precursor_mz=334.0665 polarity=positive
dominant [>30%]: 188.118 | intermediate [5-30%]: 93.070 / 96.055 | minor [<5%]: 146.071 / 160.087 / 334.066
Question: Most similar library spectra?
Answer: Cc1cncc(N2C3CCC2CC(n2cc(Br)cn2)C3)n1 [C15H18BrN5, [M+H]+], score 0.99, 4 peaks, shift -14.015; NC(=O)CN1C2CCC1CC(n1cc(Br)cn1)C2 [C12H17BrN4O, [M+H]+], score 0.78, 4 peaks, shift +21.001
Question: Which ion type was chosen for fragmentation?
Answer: [M+H]+
Question: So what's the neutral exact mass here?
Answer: 333.0589
Question: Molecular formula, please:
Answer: C14H16BrN5
Question: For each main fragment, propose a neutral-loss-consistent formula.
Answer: 188.118 C11H14N3+; 96.055 C4H6N3+; 93.070 C7H9+
Question: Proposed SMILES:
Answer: C1CC2CC(n3cc(Br)cn3)CC1N2c1ncccn1
Question: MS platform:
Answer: Orbitrap ID-X
Question: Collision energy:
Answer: NCE 30
